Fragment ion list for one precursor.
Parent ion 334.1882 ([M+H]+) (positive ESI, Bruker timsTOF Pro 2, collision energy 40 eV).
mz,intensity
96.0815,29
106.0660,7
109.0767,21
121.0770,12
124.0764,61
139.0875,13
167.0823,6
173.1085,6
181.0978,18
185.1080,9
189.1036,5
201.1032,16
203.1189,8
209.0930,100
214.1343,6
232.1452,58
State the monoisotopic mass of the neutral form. 333.1801. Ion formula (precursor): C16H24N5O3+. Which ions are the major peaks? 232.1452 C13H18N3O+; 209.0930 C10H13N2O3+; 124.0764 C7H10NO+. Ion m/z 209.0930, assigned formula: C10H13N2O3+. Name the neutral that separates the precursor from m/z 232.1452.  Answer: C3H6N2O2. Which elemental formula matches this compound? C16H23N5O3. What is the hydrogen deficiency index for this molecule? 8. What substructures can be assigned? amide, tertiary amine, urea, pyridine, piperidine. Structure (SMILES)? O=C(Nc1ccc(C)cn1)C1CCN(CCC(=O)NC(N)=O)CC1.
